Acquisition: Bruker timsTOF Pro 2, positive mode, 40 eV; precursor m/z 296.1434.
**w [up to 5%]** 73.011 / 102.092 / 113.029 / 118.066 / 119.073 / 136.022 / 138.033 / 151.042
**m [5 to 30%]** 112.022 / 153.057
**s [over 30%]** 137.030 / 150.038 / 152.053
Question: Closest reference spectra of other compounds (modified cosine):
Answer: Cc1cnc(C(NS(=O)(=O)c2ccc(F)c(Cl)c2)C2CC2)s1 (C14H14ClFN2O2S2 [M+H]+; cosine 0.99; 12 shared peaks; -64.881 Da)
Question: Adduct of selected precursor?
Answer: [M+H]+
Question: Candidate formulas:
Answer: C14H21N3O2S (+2.3 ppm), C13H23ClFNO3 (+3.6 ppm), C9H22ClN7S (+5.2 ppm); 23 CHNOPSFCl formulas within 10 ppm
Question: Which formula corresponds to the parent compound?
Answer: C14H21N3O2S
Question: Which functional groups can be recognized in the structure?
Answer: urea, morpholine, thiazole
Question: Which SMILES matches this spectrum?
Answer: Cc1cnc(C(NC(=O)N2CCOCC2C)C2CC2)s1
